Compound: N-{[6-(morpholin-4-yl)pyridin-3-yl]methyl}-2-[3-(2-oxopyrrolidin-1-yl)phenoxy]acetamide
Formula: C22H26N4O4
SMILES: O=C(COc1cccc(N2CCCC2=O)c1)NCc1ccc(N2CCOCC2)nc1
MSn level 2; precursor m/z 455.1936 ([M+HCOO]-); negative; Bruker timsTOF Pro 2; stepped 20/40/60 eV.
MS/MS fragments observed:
m/z: 163.087 Int.: 177 "C9H11N2O-", m/z: 176.072 Int.: 328 "C10H10NO2-", m/z: 187.088 Int.: 79 "C11H11N2O-", m/z: 233.093 Int.: 36 "C12H13N2O3-", m/z: 351.184 Int.: 554 "C20H23N4O2-", m/z: 409.189 Int.: 999 "C22H25N4O4-"
Ion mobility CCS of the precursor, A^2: 200.9
